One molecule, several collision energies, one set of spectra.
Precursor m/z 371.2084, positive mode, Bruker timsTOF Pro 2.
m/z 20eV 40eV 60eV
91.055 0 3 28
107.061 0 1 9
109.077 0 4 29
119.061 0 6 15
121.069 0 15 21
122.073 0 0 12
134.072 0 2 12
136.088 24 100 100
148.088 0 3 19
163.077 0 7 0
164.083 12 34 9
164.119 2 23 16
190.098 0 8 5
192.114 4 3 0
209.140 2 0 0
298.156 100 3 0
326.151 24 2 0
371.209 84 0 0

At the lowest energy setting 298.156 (C17H20N3O2+) is the base peak; at the highest, 136.088 (C7H10N3+) is.
adduct	[M+H]+
formula	C20H26N4O3
smiles	Cc1ccc(OCCC(=O)N2CCc3c(cnn3C)C2C(=O)N(C)C)cc1
